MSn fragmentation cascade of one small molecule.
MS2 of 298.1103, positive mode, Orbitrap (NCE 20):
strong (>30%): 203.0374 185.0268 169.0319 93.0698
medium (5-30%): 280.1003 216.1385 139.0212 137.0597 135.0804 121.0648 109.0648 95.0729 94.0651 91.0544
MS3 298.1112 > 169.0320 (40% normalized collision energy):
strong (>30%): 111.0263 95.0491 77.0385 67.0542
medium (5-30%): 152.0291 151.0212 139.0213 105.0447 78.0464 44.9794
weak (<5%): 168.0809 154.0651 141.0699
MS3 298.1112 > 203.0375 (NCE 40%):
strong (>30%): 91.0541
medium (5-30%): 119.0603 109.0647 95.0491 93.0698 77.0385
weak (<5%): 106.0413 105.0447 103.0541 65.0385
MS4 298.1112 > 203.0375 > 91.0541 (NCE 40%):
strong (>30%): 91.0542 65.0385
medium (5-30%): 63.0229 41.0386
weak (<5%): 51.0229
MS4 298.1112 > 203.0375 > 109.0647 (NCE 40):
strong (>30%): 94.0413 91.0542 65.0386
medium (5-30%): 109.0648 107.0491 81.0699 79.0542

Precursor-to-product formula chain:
C14H20NO4S+ -(C6H11NO2)-> C8H9O2S+
Name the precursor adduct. [M+H]+. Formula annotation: C14H19NO4S. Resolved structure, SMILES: S(=O)(=O)(c1cc(C)ccc1OC)N1CC(O)(C2CC2)C1.
